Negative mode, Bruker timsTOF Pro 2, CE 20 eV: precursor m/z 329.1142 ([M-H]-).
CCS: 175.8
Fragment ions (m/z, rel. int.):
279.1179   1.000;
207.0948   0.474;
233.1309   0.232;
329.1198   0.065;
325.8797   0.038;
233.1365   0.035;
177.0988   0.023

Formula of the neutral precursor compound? C15H20F2N2O2S
Assign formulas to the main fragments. 279.1179 C14H19N2O2S-; 233.1309 C13H17N2O2-
functional_groups: amide, aniline nitrogen, thioether, benzene ring, pyrrolidine
Annotated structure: CSC(C)C(=O)NC1CCN(c2ccccc2OC(F)F)C1
